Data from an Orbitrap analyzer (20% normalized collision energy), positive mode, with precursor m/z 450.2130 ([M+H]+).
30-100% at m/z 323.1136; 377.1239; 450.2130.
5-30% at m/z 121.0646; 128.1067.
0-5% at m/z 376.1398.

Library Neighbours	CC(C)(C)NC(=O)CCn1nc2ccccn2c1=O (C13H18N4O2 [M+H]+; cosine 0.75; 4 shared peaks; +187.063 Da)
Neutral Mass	449.2063
Formula	C24H27N5O4
Groups	amide; methoxy; benzene ring; pyrimidine
Smiles	CCC(C)NC(=O)CCn1c(=O)c2ccccc2n2c(=O)n(Cc3cccc(OC)c3)nc12
